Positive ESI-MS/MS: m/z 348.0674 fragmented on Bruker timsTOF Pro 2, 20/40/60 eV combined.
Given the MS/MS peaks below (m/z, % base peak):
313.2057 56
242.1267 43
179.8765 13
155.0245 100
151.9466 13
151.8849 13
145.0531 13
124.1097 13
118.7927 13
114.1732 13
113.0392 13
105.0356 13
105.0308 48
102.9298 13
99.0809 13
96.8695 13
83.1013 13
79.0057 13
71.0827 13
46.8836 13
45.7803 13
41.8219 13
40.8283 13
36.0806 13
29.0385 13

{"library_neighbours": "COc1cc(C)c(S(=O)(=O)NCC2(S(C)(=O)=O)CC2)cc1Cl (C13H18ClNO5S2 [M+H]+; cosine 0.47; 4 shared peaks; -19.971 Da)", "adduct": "[M+H]+", "formula": "C14H18ClNO5S", "name": "1-[3-chloro-5-(methoxymethyl)benzenesulfonyl]piperidine-2-carboxylic acid", "smiles": "COCc1cc(Cl)cc(S(=O)(=O)N2CCCCC2C(=O)O)c1"}
